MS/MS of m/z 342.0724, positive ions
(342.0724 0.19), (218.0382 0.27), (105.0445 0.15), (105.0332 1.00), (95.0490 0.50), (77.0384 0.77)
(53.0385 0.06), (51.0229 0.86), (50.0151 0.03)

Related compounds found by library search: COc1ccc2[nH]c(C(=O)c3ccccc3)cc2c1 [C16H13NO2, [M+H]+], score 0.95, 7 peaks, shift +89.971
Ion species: [M+H]+
Formulas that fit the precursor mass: C15H17FNO3PS (+0.1 ppm), C17H15N3OS2 (-1.6 ppm), C12H15F4N3S2 (+2.3 ppm), C13H12FN3O7 (-2.4 ppm), C10H17F5NO2PS (+3.9 ppm); 50 CHNOPSFCl formulas within 5 ppm
Which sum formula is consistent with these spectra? C17H15N3OS2
Formula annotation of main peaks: 218.0382 C10H8N3OS+, 105.0332 C7H5O+, 77.0384 C6H5+
Top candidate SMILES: Cc1ccc(SCc2nnc(NC(=O)c3ccccc3)s2)cc1
MS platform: Orbitrap ID-X, MSn scans merged into one pseudo-MS2
CE: merged NCE 20/30/40/60
